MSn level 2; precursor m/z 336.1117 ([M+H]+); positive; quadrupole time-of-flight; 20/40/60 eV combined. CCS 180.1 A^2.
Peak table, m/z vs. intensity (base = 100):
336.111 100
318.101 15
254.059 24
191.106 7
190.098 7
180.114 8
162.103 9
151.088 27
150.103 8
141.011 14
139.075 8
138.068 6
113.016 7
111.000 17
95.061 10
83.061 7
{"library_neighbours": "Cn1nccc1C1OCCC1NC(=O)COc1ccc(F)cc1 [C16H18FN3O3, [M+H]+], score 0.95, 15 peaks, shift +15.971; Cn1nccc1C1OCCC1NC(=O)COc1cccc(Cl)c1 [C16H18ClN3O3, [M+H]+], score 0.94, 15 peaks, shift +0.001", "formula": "C16H18ClN3O3", "smiles": "Cn1nccc1C1OCCC1NC(=O)COc1ccc(Cl)cc1"}
